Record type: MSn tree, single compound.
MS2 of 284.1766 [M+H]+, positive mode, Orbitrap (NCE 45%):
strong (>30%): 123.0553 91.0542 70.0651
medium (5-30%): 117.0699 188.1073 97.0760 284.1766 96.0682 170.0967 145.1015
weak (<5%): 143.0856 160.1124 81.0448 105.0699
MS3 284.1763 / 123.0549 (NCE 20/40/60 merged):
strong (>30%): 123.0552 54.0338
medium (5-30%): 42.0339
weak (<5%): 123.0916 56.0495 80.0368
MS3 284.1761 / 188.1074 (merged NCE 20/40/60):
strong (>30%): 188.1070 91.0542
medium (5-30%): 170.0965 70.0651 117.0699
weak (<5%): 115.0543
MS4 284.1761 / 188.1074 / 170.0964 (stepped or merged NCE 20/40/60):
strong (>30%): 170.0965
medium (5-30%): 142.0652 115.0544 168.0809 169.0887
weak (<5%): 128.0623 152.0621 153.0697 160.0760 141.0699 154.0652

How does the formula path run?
C17H22N3O+, minus C11H15N gives C6H7N2O+
C17H22N3O+, minus C5H8N2 gives C12H14NO+, minus H2O gives C12H12N+
1. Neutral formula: C17H21N3O
2. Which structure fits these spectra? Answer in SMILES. n1(C)nc(C)cc1C(=O)N1CCCC1Cc1ccccc1
